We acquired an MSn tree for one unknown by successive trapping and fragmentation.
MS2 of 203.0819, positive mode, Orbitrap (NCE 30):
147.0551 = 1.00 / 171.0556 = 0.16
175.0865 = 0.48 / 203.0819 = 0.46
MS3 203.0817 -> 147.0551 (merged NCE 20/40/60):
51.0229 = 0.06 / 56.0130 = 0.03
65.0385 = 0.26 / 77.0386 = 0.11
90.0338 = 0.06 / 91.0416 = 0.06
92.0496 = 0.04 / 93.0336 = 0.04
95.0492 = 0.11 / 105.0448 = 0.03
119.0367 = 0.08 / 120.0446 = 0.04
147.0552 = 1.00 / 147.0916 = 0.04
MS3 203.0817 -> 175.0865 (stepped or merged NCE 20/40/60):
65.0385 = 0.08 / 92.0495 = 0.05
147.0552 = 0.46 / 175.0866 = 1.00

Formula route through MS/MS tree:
C11H11N2O2+ -(C3H4O)-> C8H7N2O+
C11H11N2O2+ -(CO)-> C10H11N2O+
ADDUCT	[M+H-H2O]+
FORMULA	C11H12N2O3
SMILES	O=C(O)c1cccc(N2CCCNC2=O)c1
